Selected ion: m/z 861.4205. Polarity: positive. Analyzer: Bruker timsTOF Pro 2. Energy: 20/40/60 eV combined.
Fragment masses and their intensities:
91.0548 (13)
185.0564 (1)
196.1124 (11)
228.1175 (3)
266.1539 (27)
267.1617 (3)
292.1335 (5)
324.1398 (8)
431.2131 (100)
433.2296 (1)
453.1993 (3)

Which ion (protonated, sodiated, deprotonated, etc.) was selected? [2M+H]+. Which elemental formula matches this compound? C27H27FN2O2. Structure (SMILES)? O=C(NCCc1ccc(F)cc1)C1CCC(=O)N(Cc2ccccc2)C1c1ccccc1.
